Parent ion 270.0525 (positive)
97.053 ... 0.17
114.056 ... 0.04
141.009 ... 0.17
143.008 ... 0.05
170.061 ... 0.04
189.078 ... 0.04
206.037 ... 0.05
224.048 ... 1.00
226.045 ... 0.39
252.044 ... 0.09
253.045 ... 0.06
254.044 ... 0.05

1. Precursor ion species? [M+H]+
2. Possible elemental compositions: C12H12ClNO4 (-1.0 ppm), C8H8ClN7O2 (+9.0 ppm), C9H9FN5O2P (-9.5 ppm); 32 CHNOPSFCl formulas within 10 ppm
3. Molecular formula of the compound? C12H12ClNO4
4. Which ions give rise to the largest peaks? 252.044 C12H11ClNO3+, 224.048 C11H11ClNO2+, 206.037 C11H9ClNO+, 141.009 C7H6ClO+, 97.053 C5H7NO+
5. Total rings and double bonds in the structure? 7
6. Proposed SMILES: O=C(COc1ccccc1Cl)NC1(C(=O)O)CC1
7. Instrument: Bruker timsTOF Pro 2
8. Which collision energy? 20 eV
9. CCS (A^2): 154.8
